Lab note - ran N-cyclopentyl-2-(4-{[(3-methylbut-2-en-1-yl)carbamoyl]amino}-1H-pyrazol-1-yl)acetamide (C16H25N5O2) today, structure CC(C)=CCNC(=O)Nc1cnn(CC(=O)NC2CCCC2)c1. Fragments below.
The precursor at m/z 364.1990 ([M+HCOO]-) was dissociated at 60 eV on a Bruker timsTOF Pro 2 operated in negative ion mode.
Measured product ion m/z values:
67.0312 2
80.0497 3
81.0339 100
92.0257 5
94.0420 35
95.0238 8
96.0583 10
108.0202 3
108.0815 3
122.0351 3
126.0928 16
207.1238 8
Ion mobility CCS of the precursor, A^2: 195.8
